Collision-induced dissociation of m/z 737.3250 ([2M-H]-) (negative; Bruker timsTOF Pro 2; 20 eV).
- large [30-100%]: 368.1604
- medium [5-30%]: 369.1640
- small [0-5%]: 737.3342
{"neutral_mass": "369.1664", "formula": "C18H22F3N3O2"}
